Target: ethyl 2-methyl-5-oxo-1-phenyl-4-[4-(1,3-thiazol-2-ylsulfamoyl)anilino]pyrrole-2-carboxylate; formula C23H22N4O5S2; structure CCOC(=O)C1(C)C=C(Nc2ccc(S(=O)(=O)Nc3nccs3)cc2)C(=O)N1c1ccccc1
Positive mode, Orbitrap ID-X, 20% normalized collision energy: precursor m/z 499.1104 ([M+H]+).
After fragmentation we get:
strong (>30%): 262.110 335.139 337.155 351.134 399.102 499.111
medium (5-30%): 244.097 263.117 291.112 294.099 367.129 417.112
weak (<5%): 198.054 326.075 378.061
